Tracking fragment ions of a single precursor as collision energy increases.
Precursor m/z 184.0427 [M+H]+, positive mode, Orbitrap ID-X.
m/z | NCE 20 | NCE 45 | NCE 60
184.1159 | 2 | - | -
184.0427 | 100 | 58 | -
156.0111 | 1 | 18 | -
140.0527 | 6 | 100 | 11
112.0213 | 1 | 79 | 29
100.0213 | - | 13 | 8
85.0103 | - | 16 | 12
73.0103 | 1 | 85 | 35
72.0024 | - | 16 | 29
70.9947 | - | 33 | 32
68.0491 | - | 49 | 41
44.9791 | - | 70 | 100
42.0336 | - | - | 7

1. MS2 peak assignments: 156.0111 C6H6NO2S+, 140.0527 C7H10NS+, 112.0213 C5H6NS+, 100.0213 C4H6NS+
2. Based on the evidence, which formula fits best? C8H9NO2S
3. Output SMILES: Cc1nc(C2CC2)sc1C(=O)O
